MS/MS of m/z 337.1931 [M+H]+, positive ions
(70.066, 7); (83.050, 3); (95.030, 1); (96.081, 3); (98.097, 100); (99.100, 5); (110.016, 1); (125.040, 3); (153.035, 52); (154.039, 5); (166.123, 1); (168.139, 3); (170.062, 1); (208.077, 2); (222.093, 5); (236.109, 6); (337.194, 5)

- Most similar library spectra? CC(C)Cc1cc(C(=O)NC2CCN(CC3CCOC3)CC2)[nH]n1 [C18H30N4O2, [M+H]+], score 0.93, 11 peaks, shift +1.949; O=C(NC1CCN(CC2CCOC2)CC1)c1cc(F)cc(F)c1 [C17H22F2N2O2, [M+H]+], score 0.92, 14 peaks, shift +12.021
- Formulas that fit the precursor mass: C20H29ClO2 (+0.6 ppm), C13H29ClN6S (-1.4 ppm), C18H25FN2O3 (+2.7 ppm), C18H28ClF3 (+7.9 ppm), C23H25FO (-9.3 ppm); 33 CHNOPSFCl formulas within 10 ppm
- Formula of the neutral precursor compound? C18H25FN2O3
- Groups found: amide; methoxy; tertiary amine; benzene ring; piperidine; aryl fluoride
- Structure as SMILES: C(C1CCOC1)N1CCC(NC(=O)c2cccc(OC)c2F)CC1
- Instrument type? Bruker timsTOF Pro 2
- Collision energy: 40 eV
- CCS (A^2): 182.5
